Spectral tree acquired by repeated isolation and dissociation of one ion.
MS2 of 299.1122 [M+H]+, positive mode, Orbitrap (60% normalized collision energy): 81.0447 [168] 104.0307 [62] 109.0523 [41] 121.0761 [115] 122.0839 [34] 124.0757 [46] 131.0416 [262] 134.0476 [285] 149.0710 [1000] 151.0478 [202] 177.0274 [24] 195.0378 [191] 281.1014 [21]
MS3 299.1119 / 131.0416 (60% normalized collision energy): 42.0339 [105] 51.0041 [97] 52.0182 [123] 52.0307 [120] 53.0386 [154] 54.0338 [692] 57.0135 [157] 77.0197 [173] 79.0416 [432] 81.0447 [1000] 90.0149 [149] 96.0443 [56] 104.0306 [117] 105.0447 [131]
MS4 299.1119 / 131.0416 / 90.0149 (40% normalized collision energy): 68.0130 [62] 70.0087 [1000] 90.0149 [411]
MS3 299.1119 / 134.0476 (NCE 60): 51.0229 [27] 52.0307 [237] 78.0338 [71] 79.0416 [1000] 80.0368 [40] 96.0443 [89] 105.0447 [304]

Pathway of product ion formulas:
C13H14F3N4O+, minus C8H9FN2O gives C5H5F2N2+, minus C2H3N gives C3H2F2N+
C13H14F3N4O+, minus C6H8F3N2 gives C7H6N2O+
{"formula": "C13H13F3N4O", "smiles": "CCc1ccncc1NC(=O)c1ccn(CC(F)(F)F)n1"}
